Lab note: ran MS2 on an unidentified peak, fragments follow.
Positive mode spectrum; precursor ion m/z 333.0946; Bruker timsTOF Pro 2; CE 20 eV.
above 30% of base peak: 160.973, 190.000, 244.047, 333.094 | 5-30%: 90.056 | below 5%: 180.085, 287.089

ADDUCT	[M+H]+
NEUTRAL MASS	332.0864
PRECURSOR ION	C13H21N2O4S2+
FRAGMENTS	244.047 C10H14NO2S2+, 190.000 C6H8NO2S2+, 160.973 C5H5O2S2+
FORMULA	C13H20N2O4S2
RDBE	5
GROUPS	carboxylic acid, tertiary amine, sulfonamide, piperidine, thiophene
SMILES	Cc1ccsc1S(=O)(=O)N1CCC(N(C)CC(=O)O)CC1
